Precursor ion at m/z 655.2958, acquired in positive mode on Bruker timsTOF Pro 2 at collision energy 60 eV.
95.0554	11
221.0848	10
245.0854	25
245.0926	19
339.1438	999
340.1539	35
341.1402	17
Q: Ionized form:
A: [2M+Na]+
Q: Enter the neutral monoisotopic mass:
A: 316.1535
Q: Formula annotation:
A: C16H20N4O3
Q: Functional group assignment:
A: amide, pyrrolidine, furan, pyrazole
Q: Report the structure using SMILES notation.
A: c1(C(=O)N2CCCC2C(=O)N(C)Cc2cnn(C)c2)ccco1
Q: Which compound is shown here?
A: 1-(furan-2-carbonyl)-N-methyl-N-[(1-methyl-1H-pyrazol-4-yl)methyl]pyrrolidine-2-carboxamide
